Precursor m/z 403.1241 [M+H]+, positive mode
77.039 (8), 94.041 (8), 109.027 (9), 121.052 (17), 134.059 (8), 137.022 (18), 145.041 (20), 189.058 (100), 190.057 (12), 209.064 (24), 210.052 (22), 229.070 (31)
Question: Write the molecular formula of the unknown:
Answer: C17H13F3N8O
Question: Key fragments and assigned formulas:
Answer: 190.057 C7H7F3N3+; 145.041 C8H5N2O+; 109.027 C4H4F3+
Question: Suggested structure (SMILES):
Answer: FC(F)(F)C1(c2nc(-c3ccccc3)no2)CCN(c2nccn3nnnc23)C1
Question: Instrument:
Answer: Bruker timsTOF Pro 2
Question: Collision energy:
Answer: 40 eV
Question: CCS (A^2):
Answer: 188.6
